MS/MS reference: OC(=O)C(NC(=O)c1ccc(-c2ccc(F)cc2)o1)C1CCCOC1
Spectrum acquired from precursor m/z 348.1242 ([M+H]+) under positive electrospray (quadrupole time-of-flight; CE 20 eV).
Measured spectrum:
(97.0653 0.04)
(114.0922 0.06)
(189.0352 0.57)
(206.0618 0.02)
(302.1192 0.57)
(330.1135 0.02)
(348.1241 1.00)
